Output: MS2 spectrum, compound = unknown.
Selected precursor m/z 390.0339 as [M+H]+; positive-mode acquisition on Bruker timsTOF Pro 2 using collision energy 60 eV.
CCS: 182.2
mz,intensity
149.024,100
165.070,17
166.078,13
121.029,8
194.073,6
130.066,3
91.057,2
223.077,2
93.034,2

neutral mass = 389.0263
precursor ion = C18H17BrNO4+
fragments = 149.024 C8H5O3+; 121.029 C7H5O2+
formula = C18H16BrNO4
rdbe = 11
groups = amide; benzene ring; morpholine; aryl bromide
smiles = O=C(c1cccc2c1OCO2)N1CCOC(c2ccc(Br)cc2)C1
